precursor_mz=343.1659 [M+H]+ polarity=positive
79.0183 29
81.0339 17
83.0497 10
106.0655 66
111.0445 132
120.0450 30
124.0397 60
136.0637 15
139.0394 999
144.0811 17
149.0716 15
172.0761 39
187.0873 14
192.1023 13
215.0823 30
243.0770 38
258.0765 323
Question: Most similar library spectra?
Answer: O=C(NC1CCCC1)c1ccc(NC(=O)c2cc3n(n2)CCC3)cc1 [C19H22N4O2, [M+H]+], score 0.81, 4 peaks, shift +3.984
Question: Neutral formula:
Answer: C19H22N2O4
Question: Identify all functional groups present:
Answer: ester; amide; methoxy; aniline nitrogen; benzene ring; furan
Question: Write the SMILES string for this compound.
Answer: COC(=O)c1ccc(CNc2ccc(C(=O)NC3CCCC3)cc2)o1
Question: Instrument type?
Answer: Bruker timsTOF Pro 2
Question: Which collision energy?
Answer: 40 eV
Question: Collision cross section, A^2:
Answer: 183.9
